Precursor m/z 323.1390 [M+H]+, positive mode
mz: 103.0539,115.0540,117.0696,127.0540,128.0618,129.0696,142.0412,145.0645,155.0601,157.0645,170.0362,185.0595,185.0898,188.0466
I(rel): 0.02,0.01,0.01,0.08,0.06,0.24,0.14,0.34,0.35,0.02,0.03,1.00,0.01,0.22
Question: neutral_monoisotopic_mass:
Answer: 322.1317
Question: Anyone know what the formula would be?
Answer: C19H18N2O3
Question: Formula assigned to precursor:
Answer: C19H19N2O3+
Question: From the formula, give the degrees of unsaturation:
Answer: 12
Question: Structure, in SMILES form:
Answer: COc1cc2ccccc2cc1C(=O)Nc1onc2c1CCCC2
Question: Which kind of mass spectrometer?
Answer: Orbitrap ID-X
Question: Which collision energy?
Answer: NCE 60%
